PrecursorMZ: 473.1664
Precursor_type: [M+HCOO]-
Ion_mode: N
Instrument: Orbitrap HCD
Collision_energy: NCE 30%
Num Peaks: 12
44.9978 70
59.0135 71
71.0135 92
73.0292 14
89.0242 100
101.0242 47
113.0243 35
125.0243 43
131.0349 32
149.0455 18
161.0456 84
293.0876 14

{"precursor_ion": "C21H29O12-", "formula": "C20H28O10", "np_class": "Shikimates and Phenylpropanoids > Phenylpropanoids (C6-C3) > Cinnamic acids and derivatives", "smiles": "OCC1OC(OCC2OC(OCC=Cc3ccccc3)C(O)C(O)C2O)C(O)C1O", "name": "Rosarin", "reported_from": "Rhodiola rosea, Rhodiola sachalinensis and 3 more"}
